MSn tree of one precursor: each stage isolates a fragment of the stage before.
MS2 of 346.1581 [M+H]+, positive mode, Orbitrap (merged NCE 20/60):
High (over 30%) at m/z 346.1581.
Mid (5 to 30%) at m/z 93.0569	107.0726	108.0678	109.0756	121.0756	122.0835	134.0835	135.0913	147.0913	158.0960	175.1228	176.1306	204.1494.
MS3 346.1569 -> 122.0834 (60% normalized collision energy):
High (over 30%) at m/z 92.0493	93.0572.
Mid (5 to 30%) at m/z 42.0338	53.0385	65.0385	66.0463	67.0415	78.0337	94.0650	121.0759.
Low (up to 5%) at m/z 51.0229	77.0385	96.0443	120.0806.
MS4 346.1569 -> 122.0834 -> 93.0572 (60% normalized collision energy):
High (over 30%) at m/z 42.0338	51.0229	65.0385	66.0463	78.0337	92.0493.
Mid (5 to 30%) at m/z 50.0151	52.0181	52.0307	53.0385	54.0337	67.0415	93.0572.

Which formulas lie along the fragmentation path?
C18H24N3O2S+ -(C11H14NO2S)-> C7H10N2+ -(CH3N)-> C6H7N+
- Anyone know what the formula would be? C18H23N3O2S
- Deduced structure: Cc1cc(N2CCC(CNS(=O)(=O)c3ccccc3)CC2)ccn1
